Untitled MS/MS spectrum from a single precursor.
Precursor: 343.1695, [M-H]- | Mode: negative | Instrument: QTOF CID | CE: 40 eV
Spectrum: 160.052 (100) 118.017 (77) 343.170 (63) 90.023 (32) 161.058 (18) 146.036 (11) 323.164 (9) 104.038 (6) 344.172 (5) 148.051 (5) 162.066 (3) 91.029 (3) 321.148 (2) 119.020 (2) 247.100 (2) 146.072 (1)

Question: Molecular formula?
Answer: C17H21FN6O
Question: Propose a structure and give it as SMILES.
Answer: CN(CC1CC(F)CN1Cc1ccnn1C)C(=O)c1c[nH]c(C#N)c1
